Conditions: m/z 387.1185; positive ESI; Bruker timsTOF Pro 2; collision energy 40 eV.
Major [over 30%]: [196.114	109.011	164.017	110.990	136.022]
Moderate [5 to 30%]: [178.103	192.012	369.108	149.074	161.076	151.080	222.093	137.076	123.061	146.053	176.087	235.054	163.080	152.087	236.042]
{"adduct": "[M+H]+", "candidate_formulas": "C15H22F4N2OS2 (+0.7 ppm), C20H19FN2O3S (+3.1 ppm), C11H22F4N2O6S (-5.8 ppm), C17H15FN6O4 (-6.9 ppm); 157 CHNOPSFCl formulas within 10 ppm", "formula": "C20H19FN2O3S", "fragments": "196.114 C11H15FNO+; 178.103 C11H13FN+; 136.022 C7H6NS+", "smiles": "Cc1cc(C2CN(C(=O)Cc3coc(-c4cccs4)n3)CCO2)ccc1F", "name": "1-[2-(4-fluoro-3-methylphenyl)morpholin-4-yl]-2-[2-(thiophen-2-yl)-1,3-oxazol-4-yl]ethan-1-one"}
